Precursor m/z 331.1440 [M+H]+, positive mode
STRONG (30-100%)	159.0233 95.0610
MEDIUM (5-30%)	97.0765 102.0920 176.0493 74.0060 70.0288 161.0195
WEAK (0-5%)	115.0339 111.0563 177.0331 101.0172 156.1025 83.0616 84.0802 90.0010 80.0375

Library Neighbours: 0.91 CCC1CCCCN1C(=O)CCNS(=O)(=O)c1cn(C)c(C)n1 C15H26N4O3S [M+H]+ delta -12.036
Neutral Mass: 330.1362
Formula: C13H22N4O4S
Precursor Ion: C13H23N4O4S+
Groups: amide; sulfonamide; morpholine; imidazole
Smiles: C1(C)COCCN1C(=O)CCNS(=O)(=O)c1cn(C)c(C)n1
Name: 1,2-dimethyl-N-[3-(3-methylmorpholin-4-yl)-3-oxopropyl]-1H-imidazole-4-sulfonamide
Instrument: Bruker timsTOF Pro 2
Collision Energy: 60 eV
Ccs: 175.0
